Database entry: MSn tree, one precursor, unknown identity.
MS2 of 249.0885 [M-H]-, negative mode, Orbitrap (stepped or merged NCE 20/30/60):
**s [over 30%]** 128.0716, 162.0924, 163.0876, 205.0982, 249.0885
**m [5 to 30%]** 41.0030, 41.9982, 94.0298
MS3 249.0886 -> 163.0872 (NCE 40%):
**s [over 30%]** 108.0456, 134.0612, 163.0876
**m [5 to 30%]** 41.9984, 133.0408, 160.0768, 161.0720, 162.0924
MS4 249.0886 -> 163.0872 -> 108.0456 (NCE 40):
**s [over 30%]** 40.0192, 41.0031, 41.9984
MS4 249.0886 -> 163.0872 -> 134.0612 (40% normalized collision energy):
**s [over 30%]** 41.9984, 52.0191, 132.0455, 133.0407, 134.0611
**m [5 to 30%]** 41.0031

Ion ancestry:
C12H13N2O4- -(C3H2O3)-> C9H11N2O- -(C3H5N)-> C6H6NO-
C12H13N2O4- -(C3H2O3)-> C9H11N2O- -(CH3N)-> C8H8NO-
Formula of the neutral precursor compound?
C12H14N2O4
Annotation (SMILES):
O=c1ccc(C(=O)N2CCCCC2C(=O)O)c[nH]1
